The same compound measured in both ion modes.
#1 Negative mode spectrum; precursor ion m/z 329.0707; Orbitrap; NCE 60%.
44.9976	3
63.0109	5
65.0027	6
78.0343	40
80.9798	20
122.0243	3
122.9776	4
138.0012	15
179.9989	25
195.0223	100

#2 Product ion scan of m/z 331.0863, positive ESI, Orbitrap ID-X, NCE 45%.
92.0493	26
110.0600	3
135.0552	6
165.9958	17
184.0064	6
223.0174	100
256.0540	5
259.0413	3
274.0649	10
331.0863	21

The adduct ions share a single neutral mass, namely 330.0780 from 329.0707 as [M-H]-, 330.0790 from 331.0863 as [M+H]+.
1. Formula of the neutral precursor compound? C15H14N4O3S
2. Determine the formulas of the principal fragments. from the [M-H]- precursor, 195.0223 C8H7N2O2S-, 179.9989 C7H4N2O2S-, 78.0343 C5H4N-
3. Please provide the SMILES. Cn1c(=O)c2cc(C(=O)NCc3cccnc3)sc2n(C)c1=O
